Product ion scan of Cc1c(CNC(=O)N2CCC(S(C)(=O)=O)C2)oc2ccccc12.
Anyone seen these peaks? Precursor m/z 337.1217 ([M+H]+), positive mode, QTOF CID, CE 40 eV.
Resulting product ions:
dominant (above 30% of base peak): 145.0653 / 176.0380 | intermediate (5-30%): 81.0012 / 96.0451 / 115.0549 / 133.0322 | minor (below 5%): 69.0343 / 117.0703
Collision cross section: 178.5
